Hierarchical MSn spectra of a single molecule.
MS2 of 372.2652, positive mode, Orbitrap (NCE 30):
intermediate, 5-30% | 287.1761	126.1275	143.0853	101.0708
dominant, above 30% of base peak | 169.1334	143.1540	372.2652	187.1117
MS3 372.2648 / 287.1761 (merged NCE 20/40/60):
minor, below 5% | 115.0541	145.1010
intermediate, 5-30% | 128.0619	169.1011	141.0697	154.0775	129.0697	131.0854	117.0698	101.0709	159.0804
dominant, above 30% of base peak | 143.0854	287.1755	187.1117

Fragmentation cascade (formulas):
C22H34N3O2+, minus C5H11N gives C17H23N2O2+
Precursor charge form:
[M+H]+
Which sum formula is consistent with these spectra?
C22H33N3O2
2D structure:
C1CC2(CCO1)Cc1ccccc1C2NC(=O)NC(C)CN1CCCCC1
